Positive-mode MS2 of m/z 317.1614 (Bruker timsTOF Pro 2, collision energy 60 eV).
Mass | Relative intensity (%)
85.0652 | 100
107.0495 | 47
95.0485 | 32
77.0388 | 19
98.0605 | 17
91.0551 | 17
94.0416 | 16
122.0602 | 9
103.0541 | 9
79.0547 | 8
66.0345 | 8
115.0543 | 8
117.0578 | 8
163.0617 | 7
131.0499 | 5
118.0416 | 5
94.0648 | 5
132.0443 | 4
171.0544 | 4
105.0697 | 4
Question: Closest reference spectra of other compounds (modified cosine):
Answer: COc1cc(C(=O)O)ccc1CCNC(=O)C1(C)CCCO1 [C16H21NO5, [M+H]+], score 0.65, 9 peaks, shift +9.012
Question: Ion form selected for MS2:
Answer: [M+H]+
Question: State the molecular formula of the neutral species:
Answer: C16H20N4O3
Question: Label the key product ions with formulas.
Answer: 122.0602 C7H8NO+; 107.0495 C7H7O+; 98.0605 C5H8NO+; 95.0485 C6H7O+; 94.0416 C4H4N3+; 91.0551 C7H7+; 85.0652 C5H9O+; 77.0388 C6H5+
Question: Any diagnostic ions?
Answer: 77.0388 = phenyl
Question: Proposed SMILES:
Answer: COC1(C(=O)NCc2nc(COc3ccccc3)n[nH]2)CCC1
